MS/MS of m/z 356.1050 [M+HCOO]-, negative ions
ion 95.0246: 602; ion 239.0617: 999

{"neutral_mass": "311.1070", "formula": "C17H14FN3O2", "instrument": "Orbitrap ID-X", "collision_energy": "60% (normalized)"}
